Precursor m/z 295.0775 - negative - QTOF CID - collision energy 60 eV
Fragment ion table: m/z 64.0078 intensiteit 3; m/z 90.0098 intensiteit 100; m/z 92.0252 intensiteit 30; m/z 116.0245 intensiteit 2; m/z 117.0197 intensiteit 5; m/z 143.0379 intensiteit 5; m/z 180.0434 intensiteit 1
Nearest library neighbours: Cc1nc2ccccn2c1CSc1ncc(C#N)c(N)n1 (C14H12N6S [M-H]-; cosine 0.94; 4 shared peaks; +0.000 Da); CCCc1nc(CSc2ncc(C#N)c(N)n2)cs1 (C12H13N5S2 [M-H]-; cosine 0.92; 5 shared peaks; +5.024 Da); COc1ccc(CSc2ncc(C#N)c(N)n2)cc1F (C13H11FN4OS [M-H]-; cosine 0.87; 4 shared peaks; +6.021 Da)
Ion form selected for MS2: [M-H]-
Formulas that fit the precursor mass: C12H21ClO4S (-0.4 ppm), C14H12N6S (+1.2 ppm), C12H19Cl2FN2O (-3.6 ppm), C15H14F2O4 (-4.2 ppm); 46 CHNOPSFCl formulas within 10 ppm
Deduce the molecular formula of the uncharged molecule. C14H12N6S
Proposed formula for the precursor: C14H11N6S-
Functional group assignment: nitrile, thioether, pyridine, imidazole, pyrimidine
Any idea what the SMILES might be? c1cc2nc(CSc3ncc(C#N)c(N)n3)cn2cc1C
